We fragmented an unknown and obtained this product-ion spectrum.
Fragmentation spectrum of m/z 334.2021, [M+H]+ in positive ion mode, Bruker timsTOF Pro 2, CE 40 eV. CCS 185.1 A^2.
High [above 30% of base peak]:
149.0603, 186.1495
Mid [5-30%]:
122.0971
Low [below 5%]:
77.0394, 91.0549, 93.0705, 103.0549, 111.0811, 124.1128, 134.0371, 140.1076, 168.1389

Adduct [M+H]+ -> M = 334.2021 - 1.0073 = 333.1948 Da
How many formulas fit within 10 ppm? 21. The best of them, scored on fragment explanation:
C19H27NO4 +2.4 ppm, 100%
C13H28N5O3P +5.5 ppm, 40%
C12H24FN7O3 +7.1 ppm, 40%
The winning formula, C19H27NO4, shows a +2.4 ppm deviation and RDBE 7.
Given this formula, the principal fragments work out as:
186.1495 C10H20NO2+, loss of C9H8O2
149.0603 C9H9O2+, loss of C10H19NO2
140.1076 C8H14NO+, loss of C11H14O3
122.0971 C8H12N+, loss of C11H16O4
93.0705 C7H9+, loss of C12H19NO4
Cleaved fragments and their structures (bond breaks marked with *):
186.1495 *N1CCC2(CC1)C(O)CC2OCC
149.0603 *C(=O)c1ccc(CC)cc1O
140.1076 *C1CC(O)C12CCN(*)CC2
Identified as CCOC1CC(O)C12CCN(C(=O)c1ccc(CC)cc1O)CC2 (molecular formula C19H27NO4).
